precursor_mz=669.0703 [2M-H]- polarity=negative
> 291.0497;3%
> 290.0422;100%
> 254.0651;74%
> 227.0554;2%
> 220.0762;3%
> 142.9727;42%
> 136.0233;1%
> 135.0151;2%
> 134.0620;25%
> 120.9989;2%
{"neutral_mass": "335.0383", "formula": "C16H14ClNO3S", "fragments": "290.0422 C15H13ClNOS-, 254.0651 C15H12NOS-, 142.9727 C6H4ClS-", "smiles": "O=C(O)Cc1cccc(C(=O)N2CCc3sc(Cl)cc3C2)c1", "instrument": "Bruker timsTOF Pro 2", "collision_energy": "60 eV", "ccs": "242.6"}
